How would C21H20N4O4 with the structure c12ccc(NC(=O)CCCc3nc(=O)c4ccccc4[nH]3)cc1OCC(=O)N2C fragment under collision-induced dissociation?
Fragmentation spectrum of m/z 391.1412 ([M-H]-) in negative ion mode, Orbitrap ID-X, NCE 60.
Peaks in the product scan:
> 30 %: m/z 159.0565, 171.0566
5–30 %: m/z 135.0566, 177.0673, 120.0456
≤ 5 %: m/z 213.0675
